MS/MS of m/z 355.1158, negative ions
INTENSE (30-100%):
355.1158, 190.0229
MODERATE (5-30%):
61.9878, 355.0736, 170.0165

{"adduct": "[M+Cl]-", "formula": "C13H19F3N4O2", "precursor_ion": "C13H19ClF3N4O2-", "smiles": "CC1(C)CC(NC(=O)Nc2cnn(CC(F)(F)F)c2)CCO1", "instrument": "Orbitrap ID-X", "collision_energy": "NCE 15%"}
